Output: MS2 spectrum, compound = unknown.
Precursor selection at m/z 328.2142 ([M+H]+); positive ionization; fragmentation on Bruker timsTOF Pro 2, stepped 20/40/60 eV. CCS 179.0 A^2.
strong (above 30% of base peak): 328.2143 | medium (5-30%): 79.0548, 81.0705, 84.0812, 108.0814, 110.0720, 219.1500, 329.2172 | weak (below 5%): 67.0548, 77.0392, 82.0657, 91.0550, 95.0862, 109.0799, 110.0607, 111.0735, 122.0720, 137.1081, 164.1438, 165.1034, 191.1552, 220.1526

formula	C18H25N5O
smiles	CN(c1cccnn1)C1CCN(C(=O)C2(C#N)CCCCC2)CC1
